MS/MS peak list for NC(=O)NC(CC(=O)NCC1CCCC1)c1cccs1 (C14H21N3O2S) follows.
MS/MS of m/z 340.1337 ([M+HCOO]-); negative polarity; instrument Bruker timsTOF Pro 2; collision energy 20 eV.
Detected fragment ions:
          MZ  intensity %   assignment
--------------------------------------
    234.0957          100   C13H16NOS-
    294.1286           46 C14H20N3O2S-
    251.1219           43  C13H19N2OS-
